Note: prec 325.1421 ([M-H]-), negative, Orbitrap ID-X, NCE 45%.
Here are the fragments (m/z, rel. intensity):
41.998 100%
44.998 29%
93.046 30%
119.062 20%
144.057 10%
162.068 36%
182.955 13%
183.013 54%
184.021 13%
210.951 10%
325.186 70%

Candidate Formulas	C8H20ClFN10O (-0.1 ppm), C14H27ClO6 (-0.7 ppm), C16H18N6O2 (+0.8 ppm), C14H31O2PS2 (-2.9 ppm), C15H22F4O3 (-3.5 ppm); 25 CHNOPSFCl formulas within 5 ppm
Formula	C16H18N6O2
Precursor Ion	C16H17N6O2-
Fragments	162.068 C8H8N3O-, 119.062 C7H7N2-, 93.046 C5H5N2-, 41.998 CNO-
